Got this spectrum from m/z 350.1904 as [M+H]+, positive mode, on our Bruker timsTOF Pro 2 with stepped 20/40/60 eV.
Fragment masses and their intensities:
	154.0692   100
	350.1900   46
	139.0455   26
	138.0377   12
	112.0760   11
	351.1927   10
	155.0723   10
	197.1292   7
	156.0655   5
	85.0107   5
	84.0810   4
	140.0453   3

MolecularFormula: C18H27N3O2S. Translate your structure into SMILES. CC(C)c1nc(C(C)NC(=O)C2CCN(C(=O)C3CC3)CC2)cs1.
